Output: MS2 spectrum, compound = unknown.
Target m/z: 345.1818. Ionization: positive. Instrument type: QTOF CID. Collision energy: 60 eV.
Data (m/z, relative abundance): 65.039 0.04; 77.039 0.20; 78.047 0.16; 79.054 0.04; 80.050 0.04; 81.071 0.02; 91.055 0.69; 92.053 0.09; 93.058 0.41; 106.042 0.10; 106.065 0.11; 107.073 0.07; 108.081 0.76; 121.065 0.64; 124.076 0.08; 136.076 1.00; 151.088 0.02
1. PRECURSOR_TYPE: [M+H]+
2. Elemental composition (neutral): C19H24N2O4
3. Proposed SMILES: COc1cccc(COC(C)C(=O)NCc2c(C)cc(C)[nH]c2=O)c1
4. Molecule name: N-[(4,6-dimethyl-2-oxo-1,2-dihydropyridin-3-yl)methyl]-2-[(3-methoxyphenyl)methoxy]propanamide
